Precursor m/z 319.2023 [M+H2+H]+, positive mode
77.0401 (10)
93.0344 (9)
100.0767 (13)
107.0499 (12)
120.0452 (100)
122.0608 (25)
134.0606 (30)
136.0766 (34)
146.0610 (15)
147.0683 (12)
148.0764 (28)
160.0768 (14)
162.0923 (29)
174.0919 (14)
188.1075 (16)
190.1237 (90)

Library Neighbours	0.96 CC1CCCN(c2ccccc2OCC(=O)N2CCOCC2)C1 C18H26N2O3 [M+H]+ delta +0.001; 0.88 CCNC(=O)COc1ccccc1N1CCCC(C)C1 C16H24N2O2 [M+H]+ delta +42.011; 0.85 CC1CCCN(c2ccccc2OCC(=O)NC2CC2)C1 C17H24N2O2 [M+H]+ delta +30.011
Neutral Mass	316.1787
Formula	C18H24N2O3
Precursor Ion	C18H27N2O3+
Fragments	190.1237 C12H16NO+; 136.0766 C8H10NO+; 120.0452 C7H6NO+
Rdbe	8
Name	1-acetyl-N-[1-(3-methoxyphenyl)cyclopropyl]piperidine-3-carboxamide
Smiles	COc1cccc(C2(NC(=O)C3CCCN(C(C)=O)C3)CC2)c1
Instrument	Bruker timsTOF Pro 2
Collision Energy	60 eV
Ccs	176.7
